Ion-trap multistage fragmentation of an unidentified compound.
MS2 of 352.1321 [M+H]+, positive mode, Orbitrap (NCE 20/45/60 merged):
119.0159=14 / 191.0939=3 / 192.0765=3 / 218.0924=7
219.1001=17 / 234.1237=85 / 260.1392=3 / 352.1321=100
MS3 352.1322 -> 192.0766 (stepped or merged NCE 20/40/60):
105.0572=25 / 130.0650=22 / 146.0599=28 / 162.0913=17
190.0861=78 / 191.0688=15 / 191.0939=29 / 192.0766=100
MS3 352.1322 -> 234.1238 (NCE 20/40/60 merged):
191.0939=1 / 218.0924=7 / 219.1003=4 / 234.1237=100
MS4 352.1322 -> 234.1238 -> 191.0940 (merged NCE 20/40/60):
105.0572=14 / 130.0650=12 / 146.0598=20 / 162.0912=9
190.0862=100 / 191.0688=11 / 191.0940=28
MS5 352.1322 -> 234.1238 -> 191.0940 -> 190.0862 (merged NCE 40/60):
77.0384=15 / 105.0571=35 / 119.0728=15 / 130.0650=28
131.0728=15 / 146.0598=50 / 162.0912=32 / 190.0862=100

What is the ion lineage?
C16H22N3O4S+ -(C7H12O2S)-> C9H10N3O2+
C16H22N3O4S+ -(C4H6O2S)-> C12H16N3O2+ -(CH3N2)-> C11H13NO2+ -(H)-> C11H12NO2+
1. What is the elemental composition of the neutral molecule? C16H21N3O4S
2. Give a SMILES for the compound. COC(=O)c1cc(C(C)C)nc2c1c(C)nn2C1CCS(=O)(=O)C1
